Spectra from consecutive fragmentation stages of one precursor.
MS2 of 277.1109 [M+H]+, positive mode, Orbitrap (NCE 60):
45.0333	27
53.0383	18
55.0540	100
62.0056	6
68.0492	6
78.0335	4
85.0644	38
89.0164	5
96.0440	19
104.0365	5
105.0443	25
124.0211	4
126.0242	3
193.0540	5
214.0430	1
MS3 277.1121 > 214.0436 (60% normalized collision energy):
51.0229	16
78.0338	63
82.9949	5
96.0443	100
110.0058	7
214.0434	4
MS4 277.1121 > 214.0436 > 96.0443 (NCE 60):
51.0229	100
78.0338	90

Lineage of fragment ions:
C13H17N4OS+ -(C2H9NO)-> C11H8N3S+
formula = C13H16N4OS
smiles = COC1CC(N(C)c2nnc(-c3ccccn3)s2)C1
